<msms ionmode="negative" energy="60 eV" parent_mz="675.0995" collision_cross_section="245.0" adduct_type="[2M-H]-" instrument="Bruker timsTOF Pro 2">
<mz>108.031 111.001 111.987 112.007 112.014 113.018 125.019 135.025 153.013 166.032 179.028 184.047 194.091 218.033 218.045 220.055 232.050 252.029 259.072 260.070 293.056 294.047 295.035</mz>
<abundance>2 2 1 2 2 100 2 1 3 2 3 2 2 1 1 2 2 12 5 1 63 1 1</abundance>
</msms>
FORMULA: C15H12F2N2O3S
FRAGMENTS: 153.013 C6H5N2OS-; 113.018 C4H5N2S-
SMILES: O=C(O)c1csc(CNC(=O)C2CC2c2cc(F)ccc2F)n1
